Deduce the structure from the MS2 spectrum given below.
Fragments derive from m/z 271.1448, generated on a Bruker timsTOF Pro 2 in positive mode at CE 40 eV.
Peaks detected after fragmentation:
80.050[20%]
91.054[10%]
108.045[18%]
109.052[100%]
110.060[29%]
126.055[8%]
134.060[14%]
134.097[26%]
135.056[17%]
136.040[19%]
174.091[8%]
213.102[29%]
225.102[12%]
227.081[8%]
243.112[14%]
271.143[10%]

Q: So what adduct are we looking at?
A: [M+H]+
Q: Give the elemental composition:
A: C16H18N2O2
Q: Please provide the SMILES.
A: CCN(C(=O)c1ccn(C)c(=O)c1)c1ccccc1C
